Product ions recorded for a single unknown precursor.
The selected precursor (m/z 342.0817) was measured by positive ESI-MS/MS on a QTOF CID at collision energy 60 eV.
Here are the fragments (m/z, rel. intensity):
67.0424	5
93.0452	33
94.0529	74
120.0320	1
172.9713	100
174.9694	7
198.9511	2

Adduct [M+H]+ -> M = 342.0817 - 1.0073 = 341.0744 Da
Elemental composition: C14H20BrN3O2, +1.6 ppm, RDBE 6.
Peak-by-peak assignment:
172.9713 C5H6BrN2+, loss of C9H15NO2
94.0529 C5H6N2+, loss of C9H15BrNO2
93.0452 C5H5N2+, loss of C9H16BrNO2
67.0424 C4H5N+, loss of C10H16BrN2O2
Fragment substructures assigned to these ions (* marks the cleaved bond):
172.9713 *Nc1ccncc1Br
94.0529 *Nc1ccncc1*
93.0452 *Nc1ccncc1*
Verdict: CC1(C)CC(NC(=O)Nc2ccncc2Br)C(C)(C)O1 (formula C14H20BrN3O2).
